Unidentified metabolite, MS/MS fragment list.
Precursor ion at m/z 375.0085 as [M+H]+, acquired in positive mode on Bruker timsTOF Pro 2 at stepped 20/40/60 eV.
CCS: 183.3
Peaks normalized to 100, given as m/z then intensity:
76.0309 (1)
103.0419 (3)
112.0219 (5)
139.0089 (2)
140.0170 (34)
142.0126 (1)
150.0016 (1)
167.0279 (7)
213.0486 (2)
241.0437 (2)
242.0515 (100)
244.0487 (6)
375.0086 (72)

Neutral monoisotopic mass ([M+H]+): 375.0085 - 1.0073 = 374.0012 Da
Mass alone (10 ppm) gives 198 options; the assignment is C14H9F3N2O3S2, error +1.5 ppm, RDBE 10.
Formulas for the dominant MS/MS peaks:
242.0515 C13H10N2OS+, loss of CF3O2S
167.0279 C7H7N2OS+, loss of C7H3F3O2S
Which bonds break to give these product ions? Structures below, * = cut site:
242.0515 *c1ccc(Oc2ncnc3c(C)csc23)cc1
167.0279 *Oc1ncnc2c(C)csc12
The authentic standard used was 7-methyl-4-(4-trifluoromethanesulfonylphenoxy)thieno[3,2-d]pyrimidine, C14H9F3N2O3S2, SMILES Cc1csc2c(Oc3ccc(S(=O)(=O)C(F)(F)F)cc3)ncnc12.
